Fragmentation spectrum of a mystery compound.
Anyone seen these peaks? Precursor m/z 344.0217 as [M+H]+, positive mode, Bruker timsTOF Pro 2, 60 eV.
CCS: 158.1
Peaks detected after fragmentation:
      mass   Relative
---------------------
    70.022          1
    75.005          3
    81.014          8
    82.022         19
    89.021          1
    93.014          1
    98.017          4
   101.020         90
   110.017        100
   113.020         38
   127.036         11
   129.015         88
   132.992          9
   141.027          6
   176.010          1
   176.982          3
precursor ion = C11H10F4NO5S+
formula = C11H9F4NO5S
smiles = O=C(O)C1CCN1S(=O)(=O)c1c(F)cccc1OC(F)(F)F
